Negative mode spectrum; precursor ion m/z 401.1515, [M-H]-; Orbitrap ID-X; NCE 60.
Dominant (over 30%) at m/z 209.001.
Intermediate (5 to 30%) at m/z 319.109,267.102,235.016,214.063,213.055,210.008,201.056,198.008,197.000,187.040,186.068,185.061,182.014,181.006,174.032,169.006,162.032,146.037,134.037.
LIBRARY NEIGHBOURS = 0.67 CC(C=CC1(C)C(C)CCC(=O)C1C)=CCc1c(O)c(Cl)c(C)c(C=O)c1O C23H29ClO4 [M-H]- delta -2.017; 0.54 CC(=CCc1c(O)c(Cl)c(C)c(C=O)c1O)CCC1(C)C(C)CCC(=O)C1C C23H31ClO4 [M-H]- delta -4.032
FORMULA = C23H27ClO4
PRECURSOR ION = C23H26ClO4-
FRAGMENTS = 319.109 C18H20ClO3-; 213.055 C13H9O3-; 198.008 C9H7ClO3-; 187.040 C11H7O3-; 181.006 C9H6ClO2-
